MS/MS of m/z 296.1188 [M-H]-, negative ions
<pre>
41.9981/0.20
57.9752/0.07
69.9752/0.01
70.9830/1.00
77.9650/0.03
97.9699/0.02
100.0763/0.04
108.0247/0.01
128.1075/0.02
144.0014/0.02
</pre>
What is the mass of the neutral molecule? 297.1259. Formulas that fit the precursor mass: C12H19N5O2S (+0.4 ppm), C11H21ClFN3O3 (+1.8 ppm), C7H20ClN9S (+3.3 ppm), C11H23NO6S (+4.9 ppm); 13 CHNOPSFCl formulas within 5 ppm. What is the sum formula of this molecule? C12H19N5O2S. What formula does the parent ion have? C12H18N5O2S-. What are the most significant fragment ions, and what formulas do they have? 100.0763 C5H10NO-, 41.9981 CNO-. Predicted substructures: amide, urea, piperazine. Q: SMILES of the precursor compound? CC(C)(C)C(=O)N1CCN(C(=O)Nc2cnns2)CC1. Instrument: Orbitrap ID-X. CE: 60% (normalized).
